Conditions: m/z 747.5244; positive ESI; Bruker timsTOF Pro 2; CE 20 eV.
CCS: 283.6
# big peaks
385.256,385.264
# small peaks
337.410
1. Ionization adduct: [2M+Na]+
2. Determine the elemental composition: C20H34N4O2
